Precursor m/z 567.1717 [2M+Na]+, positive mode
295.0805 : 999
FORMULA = C13H12N4O3
FRAGMENTS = 295.0805 C13H12N4NaO3+
INSTRUMENT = Bruker timsTOF Pro 2
COLLISION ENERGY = 20/40/60 eV combined
CCS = 236.6
